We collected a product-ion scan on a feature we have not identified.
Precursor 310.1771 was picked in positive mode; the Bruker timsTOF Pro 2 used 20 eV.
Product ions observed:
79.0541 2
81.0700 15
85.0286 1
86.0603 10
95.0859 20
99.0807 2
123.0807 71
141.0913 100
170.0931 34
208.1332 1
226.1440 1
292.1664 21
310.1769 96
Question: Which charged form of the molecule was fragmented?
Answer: [M+H]+
Question: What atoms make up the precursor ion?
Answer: C15H24N3O4+
Question: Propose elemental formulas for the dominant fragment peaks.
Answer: 292.1664 C15H22N3O3+, 170.0931 C7H12N3O2+, 141.0913 C8H13O2+, 123.0807 C8H11O+, 95.0859 C7H11+, 86.0603 C4H8NO+, 81.0700 C6H9+
Question: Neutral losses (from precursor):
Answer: H2O (water) to 292.1664
Question: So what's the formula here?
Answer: C15H23N3O4
Question: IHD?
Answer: 6
Question: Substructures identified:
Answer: amide, alcohol, pyrrolidine
Question: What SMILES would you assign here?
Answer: c1(C)noc(C2CC(O)CN2C(=O)CCC2CCC(C)O2)n1
